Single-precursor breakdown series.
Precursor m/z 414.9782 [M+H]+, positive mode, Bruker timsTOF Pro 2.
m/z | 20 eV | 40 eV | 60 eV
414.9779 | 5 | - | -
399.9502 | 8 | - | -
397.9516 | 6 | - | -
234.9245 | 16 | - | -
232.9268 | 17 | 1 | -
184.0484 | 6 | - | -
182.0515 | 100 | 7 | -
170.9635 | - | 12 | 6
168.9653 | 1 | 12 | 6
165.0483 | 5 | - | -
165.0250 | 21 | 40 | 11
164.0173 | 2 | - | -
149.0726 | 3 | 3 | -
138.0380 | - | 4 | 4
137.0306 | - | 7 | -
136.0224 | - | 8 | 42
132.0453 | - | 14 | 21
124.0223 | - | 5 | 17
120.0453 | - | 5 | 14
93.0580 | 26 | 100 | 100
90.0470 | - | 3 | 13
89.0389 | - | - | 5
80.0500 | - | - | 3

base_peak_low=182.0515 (C8H10N2OS+); base_peak_high=93.0580 (C6H7N+)
FORMULA: C15H15BrN2O3S2
SMILES: Cc1ccc(S(=O)(=O)Nc2ccccc2SCC(N)=O)c(Br)c1
